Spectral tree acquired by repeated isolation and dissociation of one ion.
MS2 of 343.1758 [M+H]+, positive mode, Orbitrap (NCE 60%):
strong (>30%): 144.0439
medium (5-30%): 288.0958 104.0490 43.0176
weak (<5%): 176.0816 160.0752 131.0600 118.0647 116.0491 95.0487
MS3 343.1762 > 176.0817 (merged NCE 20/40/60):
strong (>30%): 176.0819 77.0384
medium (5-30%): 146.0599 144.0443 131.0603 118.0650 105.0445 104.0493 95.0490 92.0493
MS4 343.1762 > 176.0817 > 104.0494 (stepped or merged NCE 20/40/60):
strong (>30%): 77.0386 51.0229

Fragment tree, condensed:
C18H23N4O3+ -(C9H13NO2)-> C9H10N3O+
Q: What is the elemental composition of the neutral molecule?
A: C18H22N4O3
Q: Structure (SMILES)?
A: Cc1onc(-c2ccccc2)c1C(=O)NNC(=O)NC1CCCCC1
Q: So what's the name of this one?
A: N-cyclohexyl-2-[(5-methyl-3-phenylisoxazol-4-yl)carbonyl]hydrazinecarboxamide
